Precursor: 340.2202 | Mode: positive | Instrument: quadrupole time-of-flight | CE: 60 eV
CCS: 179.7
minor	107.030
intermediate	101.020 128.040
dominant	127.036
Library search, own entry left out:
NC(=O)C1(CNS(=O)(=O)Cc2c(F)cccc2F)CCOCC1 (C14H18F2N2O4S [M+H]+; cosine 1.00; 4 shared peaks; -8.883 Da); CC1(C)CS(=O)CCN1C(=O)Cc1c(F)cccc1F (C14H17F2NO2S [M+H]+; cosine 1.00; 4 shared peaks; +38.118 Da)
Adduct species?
[M+H]+
Molecular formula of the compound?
C18H27F2N3O
MS2 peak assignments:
127.036 C7H5F2+
In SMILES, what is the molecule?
CCCN(CC)C(=O)NC1CCN(Cc2ccc(F)c(F)c2)CC1
